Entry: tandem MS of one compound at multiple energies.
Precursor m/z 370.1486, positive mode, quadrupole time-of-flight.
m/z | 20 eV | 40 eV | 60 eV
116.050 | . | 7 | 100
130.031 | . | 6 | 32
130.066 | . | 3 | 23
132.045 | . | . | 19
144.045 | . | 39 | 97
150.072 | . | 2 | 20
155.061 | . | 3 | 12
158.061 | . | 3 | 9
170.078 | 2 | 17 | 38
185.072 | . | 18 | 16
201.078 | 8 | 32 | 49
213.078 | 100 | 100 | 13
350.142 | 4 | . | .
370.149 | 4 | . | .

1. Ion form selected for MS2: [M+H]+
2. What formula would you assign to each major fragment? 213.078 C11H9N4O+, 201.078 C10H9N4O+, 170.078 C9H10F2N+
3. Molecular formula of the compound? C19H17F2N5O
4. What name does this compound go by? 1-({[3-(1,1-difluoroethyl)phenyl]amino}methyl)-4-methyl-4H,5H-[1,2,4]triazolo[4,3-a]quinazolin-5-one
5. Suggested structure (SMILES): Cn1c(=O)c2ccccc2n2c(CNc3cccc(C(C)(F)F)c3)nnc12
